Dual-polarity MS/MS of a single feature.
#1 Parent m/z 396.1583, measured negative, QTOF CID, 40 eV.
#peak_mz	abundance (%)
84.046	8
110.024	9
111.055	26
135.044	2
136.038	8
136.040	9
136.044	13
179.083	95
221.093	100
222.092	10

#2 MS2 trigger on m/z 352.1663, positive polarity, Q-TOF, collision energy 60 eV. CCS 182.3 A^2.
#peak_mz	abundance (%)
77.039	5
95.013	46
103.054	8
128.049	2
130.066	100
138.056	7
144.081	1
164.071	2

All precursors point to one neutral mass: 351.1601 from 396.1583 as [M+HCOO]-; 351.1590 from 352.1663 as [M+H]+.
Question: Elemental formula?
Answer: C20H21N3O3
Question: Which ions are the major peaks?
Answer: from the [M+H]+ precursor, 138.056 C7H8NO2+, 130.066 C9H8N+, 95.013 C5H3O2+, 77.039 C6H5+
Question: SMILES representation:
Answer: O=C(CCc1c[nH]c2ccccc12)N1CCN(C(=O)c2ccco2)CC1
